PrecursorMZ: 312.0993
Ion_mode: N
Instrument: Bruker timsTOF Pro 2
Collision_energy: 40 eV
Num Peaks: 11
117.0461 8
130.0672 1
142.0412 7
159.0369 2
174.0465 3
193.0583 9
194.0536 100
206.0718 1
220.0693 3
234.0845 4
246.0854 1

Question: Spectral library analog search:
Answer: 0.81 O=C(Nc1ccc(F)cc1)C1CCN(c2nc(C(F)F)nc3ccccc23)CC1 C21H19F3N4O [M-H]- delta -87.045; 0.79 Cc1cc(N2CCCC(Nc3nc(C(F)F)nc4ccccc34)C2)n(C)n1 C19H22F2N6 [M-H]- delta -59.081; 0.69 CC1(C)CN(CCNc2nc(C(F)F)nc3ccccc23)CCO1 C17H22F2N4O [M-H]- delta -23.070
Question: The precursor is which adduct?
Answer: [M-H]-
Question: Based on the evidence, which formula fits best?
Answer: C14H17F2N3OS
Question: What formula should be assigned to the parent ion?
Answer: C14H16F2N3OS-
Question: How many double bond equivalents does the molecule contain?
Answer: 7
Question: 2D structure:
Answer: CSC(CO)C(C)Nc1nc(C(F)F)nc2ccccc12
